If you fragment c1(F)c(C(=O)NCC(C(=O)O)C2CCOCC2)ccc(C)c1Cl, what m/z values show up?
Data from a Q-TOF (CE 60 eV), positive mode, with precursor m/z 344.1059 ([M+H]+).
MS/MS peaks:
mz,intensity
171.002,100
143.007,66
116.991,6
108.036,12
107.029,22
97.065,7
95.049,61
91.054,10
81.070,5
77.039,15
67.055,14
CCS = 177.8
